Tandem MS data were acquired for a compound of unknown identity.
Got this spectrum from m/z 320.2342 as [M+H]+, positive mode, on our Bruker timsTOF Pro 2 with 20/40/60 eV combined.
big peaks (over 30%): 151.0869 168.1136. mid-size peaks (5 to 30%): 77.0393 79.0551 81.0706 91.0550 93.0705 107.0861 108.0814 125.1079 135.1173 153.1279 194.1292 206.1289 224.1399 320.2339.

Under [M+H]+, neutral M equals 320.2342 - 1.0073 = 319.2269 Da.
Neutral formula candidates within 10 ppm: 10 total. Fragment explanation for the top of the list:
C11H29N9S +0.8 ppm, 65%
C18H29N3O2 +3.0 ppm, 100%
C13H30ClN7 +5.6 ppm, 42%
C11H26FN9O +7.8 ppm, 66%
C13H27F2N7 -8.4 ppm, 60%
Result: C18H29N3O2 explains the most MS/MS signal at +3.0 ppm, RDBE 6.
Explaining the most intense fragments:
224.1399 C11H18N3O2+, loss of C7H12
194.1292 C10H16N3O+, loss of C8H14O
168.1136 C8H14N3O+, loss of C10H16O
153.1279 C10H17O+, loss of C8H13N3O
151.0869 C8H11N2O+, loss of C10H19NO
135.1173 C10H15+, loss of C8H15N3O2
108.0814 C7H10N+, loss of C11H20N2O2
91.0550 C7H7+, loss of C11H23N3O2
81.0706 C6H9+, loss of C12H21N3O2
Answer: C18H29N3O2, O1CCC(NC(=O)N2CCCC(C)(C#N)C2)CC12CCCCC2
